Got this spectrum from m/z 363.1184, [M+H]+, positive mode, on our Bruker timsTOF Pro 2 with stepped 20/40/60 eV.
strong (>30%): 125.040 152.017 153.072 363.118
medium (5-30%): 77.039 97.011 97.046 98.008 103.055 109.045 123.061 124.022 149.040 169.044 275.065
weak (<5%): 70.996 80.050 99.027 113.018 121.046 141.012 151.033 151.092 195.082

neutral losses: C4H8O2 (C4H8O2) to 275.065
formula: C18H19FN2O3S
smiles: CCOC(=O)CC(NC(=O)c1scnc1C1CC1)c1ccc(F)cc1
